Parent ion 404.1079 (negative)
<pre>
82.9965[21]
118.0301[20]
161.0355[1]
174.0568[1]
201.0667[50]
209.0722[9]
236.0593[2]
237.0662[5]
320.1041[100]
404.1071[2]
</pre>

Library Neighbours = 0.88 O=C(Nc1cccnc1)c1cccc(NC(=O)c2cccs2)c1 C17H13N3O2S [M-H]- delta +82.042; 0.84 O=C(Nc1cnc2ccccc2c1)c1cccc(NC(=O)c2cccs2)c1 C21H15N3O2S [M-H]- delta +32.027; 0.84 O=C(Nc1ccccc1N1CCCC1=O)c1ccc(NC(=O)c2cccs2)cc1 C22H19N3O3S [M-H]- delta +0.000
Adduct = [M-H]-
Neutral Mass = 405.1147
Formula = C22H19N3O3S
Precursor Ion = C22H18N3O3S-
Smiles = O=C(Nc1cccc(C(=O)NC2CC2)c1)c1ccc(NC(=O)c2cccs2)cc1
Instrument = Bruker timsTOF Pro 2
Collision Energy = 40 eV
Ccs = 203.3
